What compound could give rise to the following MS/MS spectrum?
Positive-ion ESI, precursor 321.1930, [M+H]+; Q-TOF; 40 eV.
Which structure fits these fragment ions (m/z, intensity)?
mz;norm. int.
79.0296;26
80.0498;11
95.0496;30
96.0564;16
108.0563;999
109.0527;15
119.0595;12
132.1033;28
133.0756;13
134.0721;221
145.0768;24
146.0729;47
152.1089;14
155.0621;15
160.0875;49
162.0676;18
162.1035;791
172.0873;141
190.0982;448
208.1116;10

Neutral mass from [M+H]+: 321.1930 - 1.0073 = 320.1857 Da.
Of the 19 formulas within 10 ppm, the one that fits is C16H24N4O3 (+2.8 ppm, RDBE 7).
Fragment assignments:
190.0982 C10H12N3O+, loss of C6H13NO2
172.0873 C10H10N3+, loss of C6H15NO3
162.1035 C9H12N3+, loss of C7H13NO3
160.0875 C9H10N3+, loss of C7H15NO3
146.0729 C8H8N3+, loss of C8H17NO3
134.0721 C7H8N3+, loss of C9H17NO3
108.0563 C5H6N3+, loss of C11H19NO3
95.0496 C6H7O+, loss of C10H18N4O2
Structural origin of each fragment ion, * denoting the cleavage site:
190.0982 *C(=O)C1CCN(c2cnccn2)CC1
162.1035 *C1CCN(c2cnccn2)CC1
160.0875 *C1CCN(c2cnccn2)CC1
146.0729 *CCN(CC*)c1cnccn1
Result: 3-[N-(propan-2-yl)-1-[1-(pyrazin-2-yl)piperidin-4-yl]formamido]propanoic acid | C16H24N4O3 | CC(C)N(CCC(=O)O)C(=O)C1CCN(c2cnccn2)CC1
